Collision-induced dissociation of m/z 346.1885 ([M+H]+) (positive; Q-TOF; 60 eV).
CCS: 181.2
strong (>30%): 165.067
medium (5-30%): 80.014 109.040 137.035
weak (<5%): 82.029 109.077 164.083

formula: C17H23N5O3
groups: amide, pyrazole
smiles: Cc1nnc(CC2CCC(NC(=O)c3nn4c(c3C)OCCC4)C2)o1
